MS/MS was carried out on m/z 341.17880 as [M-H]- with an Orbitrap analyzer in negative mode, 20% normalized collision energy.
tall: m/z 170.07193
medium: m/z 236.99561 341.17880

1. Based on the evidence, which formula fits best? C19H23FN4O
2. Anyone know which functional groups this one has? amide, tertiary amine, benzene ring, piperidine, pyrazole, aryl fluoride
3. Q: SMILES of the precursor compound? Cc1cc(NC(=O)C2CCN(C3CC3)CC2)n(-c2ccccc2F)n1
